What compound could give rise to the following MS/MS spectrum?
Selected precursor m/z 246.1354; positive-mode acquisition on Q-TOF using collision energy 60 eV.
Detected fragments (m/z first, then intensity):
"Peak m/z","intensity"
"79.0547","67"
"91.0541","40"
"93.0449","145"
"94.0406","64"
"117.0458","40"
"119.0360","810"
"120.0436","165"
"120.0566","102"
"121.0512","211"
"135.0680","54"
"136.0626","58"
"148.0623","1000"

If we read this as [M+H]+, the neutral should be 246.1354 - 1.0073 = 245.1281 Da.
Exam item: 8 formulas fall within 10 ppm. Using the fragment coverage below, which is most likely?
C12H15N5O +1.9 ppm, 100%
C9H16FN5O2 -2.8 ppm, 11%
C11H19NO5 +7.3 ppm, 84%
Assigned: C12H15N5O; ppm error +1.9; rings + double bonds 8.
Here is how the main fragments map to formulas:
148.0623 C6H6N5+, loss of C6H10O
136.0626 C5H6N5+, loss of C7H10O
121.0512 C5H5N4+, loss of C7H11NO
119.0360 C5H3N4+, loss of C7H13NO
91.0541 C7H7+, loss of C5H9N5O
79.0547 C6H7+, loss of C6H9N5O
Assign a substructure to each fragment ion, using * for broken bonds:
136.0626 *N(*)c1ncnc2[nH]ncc12
121.0512 *c1ncnc2[nH]ncc12
119.0360 *c1ncnc2[nH]ncc12
Match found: C12H15N5O / c1nc(N2CCC3(CCOC3)C2)c2cn[nH]c2n1
